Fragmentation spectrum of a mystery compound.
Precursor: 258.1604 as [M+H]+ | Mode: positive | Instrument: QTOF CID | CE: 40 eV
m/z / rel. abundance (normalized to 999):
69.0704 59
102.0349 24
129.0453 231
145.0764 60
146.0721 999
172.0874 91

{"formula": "C15H19N3O", "smiles": "CC1CC(Nc2ncnc3ccccc23)CC(C)O1"}
